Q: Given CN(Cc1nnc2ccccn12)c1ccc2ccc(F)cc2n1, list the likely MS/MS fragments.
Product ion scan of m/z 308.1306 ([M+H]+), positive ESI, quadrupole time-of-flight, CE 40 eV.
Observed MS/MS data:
mz: 78.0337, int: 12;
mz: 132.0560, int: 100;
mz: 146.0403, int: 7;
mz: 162.0719, int: 2;
mz: 189.0827, int: 24
